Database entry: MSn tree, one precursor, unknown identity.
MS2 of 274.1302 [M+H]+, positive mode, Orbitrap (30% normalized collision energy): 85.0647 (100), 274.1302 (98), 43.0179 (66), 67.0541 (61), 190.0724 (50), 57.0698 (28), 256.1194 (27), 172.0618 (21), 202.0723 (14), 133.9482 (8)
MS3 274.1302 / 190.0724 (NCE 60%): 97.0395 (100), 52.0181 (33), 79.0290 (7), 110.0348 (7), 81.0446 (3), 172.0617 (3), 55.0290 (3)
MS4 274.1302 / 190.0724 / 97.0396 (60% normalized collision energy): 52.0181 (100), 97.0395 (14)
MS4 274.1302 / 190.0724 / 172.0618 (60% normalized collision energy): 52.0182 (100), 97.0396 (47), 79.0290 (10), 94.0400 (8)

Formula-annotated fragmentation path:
C13H16N5O2+, minus C5H8O gives C8H8N5O+, minus H2O gives C8H6N5+
1. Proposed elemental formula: C13H15N5O2
2. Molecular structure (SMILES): O=C(Nc1cnn(CC2CCCO2)c1)c1cnccn1
